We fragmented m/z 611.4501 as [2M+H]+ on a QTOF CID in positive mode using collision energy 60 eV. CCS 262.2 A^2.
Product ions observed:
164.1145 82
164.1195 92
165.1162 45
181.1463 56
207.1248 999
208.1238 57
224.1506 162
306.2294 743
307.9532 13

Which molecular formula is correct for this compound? C16H27N5O. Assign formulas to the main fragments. 306.2294 C16H28N5O+, 224.1506 C10H18N5O+, 207.1248 C10H15N4O+. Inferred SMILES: CC(C)c1nnc2n1CC(NC(=O)NC1CCCCC1)CC2.
